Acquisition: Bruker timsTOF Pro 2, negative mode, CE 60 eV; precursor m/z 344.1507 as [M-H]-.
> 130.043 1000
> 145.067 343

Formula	C19H23NO5
Precursor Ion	C19H22NO5-
Smiles	CCc1ccc2occ(C(=O)NCC3CC(C(=O)OC)CC3O)c2c1
